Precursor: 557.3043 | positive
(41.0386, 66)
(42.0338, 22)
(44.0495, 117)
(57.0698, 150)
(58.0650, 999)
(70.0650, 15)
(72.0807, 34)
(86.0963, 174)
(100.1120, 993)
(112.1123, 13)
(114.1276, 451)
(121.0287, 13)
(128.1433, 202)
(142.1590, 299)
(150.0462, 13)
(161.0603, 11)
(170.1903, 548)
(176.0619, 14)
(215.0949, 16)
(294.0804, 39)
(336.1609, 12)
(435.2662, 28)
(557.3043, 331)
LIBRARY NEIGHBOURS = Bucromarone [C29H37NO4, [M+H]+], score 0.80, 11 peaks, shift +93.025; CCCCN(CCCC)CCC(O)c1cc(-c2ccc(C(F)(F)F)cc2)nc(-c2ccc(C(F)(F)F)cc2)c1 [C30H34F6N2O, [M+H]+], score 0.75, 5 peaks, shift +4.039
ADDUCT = [M+H]+
NEUTRAL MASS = 556.2971
CANDIDATE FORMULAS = C31H44N2O5S (-0.1 ppm), C22H43F6N4O3P (-1.2 ppm), C20H44ClF3N6O6 (+1.3 ppm), C25H46ClF5O5 (+2.9 ppm); 135 CHNOPSFCl formulas within 5 ppm
FORMULA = C31H44N2O5S
RDBE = 11
CLASS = Organic oxygen compounds > Organooxygen compounds > Carbonyl compounds
SMILES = CCCCc1oc2ccc(NS(C)(=O)=O)cc2c1C(=O)c1ccc(OCCCN(CCCC)CCCC)cc1
NAME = Dronedarone
INSTRUMENT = Orbitrap ID-X, MSn scans merged into one pseudo-MS2
COLLISION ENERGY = merged NCE 20/40/45/60
